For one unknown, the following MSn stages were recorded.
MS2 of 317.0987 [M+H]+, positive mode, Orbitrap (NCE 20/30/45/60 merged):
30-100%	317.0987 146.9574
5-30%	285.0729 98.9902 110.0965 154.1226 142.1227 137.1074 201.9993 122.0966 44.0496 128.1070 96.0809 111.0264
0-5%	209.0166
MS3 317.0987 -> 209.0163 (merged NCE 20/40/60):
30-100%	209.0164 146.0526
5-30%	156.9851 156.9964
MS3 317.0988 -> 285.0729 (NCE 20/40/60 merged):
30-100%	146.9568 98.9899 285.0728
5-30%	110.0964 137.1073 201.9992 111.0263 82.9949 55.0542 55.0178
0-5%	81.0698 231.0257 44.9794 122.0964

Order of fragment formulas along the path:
C13H21N2O3S2+ -(CH4O)-> C12H17N2O2S2+
Question: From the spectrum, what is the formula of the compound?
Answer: C13H20N2O3S2
Question: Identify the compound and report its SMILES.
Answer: COC1CCN(C2CN(S(=O)(=O)c3cccs3)C2)CC1
